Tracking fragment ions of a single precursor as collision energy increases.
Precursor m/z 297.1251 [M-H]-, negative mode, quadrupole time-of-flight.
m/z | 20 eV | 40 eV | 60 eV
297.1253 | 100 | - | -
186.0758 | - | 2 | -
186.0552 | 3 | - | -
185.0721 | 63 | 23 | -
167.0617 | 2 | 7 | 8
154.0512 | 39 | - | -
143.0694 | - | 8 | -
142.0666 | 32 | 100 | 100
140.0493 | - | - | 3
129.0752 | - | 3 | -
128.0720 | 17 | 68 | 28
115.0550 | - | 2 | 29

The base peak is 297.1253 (C17H17N2O3-) when the collision energy is low and 142.0666 (C10H8N-) when it is high.
Q: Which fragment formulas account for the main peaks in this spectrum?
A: 185.0721 C11H9N2O-, 154.0512 C7H8NO3-, 142.0666 C10H8N-, 128.0720 C6H10NO2-
Q: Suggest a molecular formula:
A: C17H18N2O3
Q: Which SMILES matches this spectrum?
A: O=C(NC1CCCC1C(=O)O)c1ccc(-c2ccccc2)[nH]1
